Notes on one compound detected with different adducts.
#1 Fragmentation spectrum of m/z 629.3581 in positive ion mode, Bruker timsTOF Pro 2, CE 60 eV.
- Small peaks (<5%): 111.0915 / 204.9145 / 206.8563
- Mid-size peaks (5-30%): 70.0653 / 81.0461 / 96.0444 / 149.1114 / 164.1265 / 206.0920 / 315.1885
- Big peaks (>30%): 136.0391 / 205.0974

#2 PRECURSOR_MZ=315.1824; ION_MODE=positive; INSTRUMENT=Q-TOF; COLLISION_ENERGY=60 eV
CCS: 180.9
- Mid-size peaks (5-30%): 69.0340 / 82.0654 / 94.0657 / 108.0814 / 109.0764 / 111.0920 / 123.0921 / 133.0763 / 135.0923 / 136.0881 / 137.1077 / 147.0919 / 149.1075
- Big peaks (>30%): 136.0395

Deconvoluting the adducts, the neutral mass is 314.1754 from 629.3581 as [2M+H]+; 314.1751 from 315.1824 as [M+H]+.
Composition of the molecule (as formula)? C17H22N4O2. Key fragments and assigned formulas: from the [2M+H]+ precursor, 205.0974 C11H13N2O2+; 136.0391 C7H6NO2+; 96.0444 C5H6NO+; 81.0461 C4H5N2+; 70.0653 C4H8N+. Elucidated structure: Cc1nn(C)c(C)c1C1CCCN1C(=O)c1cc(C2CC2)on1.
